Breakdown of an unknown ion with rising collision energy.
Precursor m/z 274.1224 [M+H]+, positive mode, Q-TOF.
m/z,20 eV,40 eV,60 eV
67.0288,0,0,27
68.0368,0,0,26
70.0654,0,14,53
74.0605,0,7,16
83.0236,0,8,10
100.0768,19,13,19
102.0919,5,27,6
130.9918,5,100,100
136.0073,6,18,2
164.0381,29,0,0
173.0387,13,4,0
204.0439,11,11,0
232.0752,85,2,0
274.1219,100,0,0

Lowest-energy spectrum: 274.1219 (C11H20N3O3S+) on top. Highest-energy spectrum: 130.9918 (C3H3N2O2S+) on top.
1. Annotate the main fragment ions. 232.0752 C8H14N3O3S+, 204.0439 C6H10N3O3S+, 173.0387 C6H9N2O2S+, 164.0381 C5H10NO3S+, 136.0073 C3H6NO3S+, 130.9918 C3H3N2O2S+, 102.0919 C5H12NO+, 100.0768 C5H10NO+
2. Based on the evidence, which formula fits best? C11H19N3O3S
3. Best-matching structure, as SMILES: N1(S(=O)(=O)c2cnn(C(C)C)c2)CCCOCC1
